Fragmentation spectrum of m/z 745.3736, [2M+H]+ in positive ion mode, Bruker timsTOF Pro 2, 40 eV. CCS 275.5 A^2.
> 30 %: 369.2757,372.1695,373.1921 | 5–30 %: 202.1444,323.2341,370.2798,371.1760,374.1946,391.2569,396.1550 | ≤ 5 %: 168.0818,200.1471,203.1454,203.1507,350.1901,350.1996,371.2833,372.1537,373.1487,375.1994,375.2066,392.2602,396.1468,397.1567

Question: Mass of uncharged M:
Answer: 372.1838
Question: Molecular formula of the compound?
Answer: C24H24N2O2
Question: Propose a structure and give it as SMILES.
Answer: O=C(c1c[nH]c(=O)c2ccccc12)N1CC(c2ccccc2)C2CCCCC21
